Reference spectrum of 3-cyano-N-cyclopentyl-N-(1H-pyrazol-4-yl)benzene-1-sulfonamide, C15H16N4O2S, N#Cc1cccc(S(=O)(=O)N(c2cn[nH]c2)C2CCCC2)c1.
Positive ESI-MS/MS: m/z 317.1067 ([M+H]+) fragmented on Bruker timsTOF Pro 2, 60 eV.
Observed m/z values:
strong (>30%): 95.061 122.072
medium (5-30%): 68.037 68.051 69.046 81.045 82.041 83.048 94.040 96.056 102.034 108.056 123.092 150.103
weak (<5%): 82.052 130.040
